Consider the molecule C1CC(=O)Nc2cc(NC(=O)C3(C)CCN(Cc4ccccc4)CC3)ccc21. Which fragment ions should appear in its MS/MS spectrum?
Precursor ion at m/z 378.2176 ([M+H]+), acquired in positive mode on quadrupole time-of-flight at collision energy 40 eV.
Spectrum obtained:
[91.0551,999]
[96.0817,150]
[98.0974,206]
[126.0920,107]
[188.1441,35]
[216.1390,23]
[271.1444,56]
[378.2188,86]
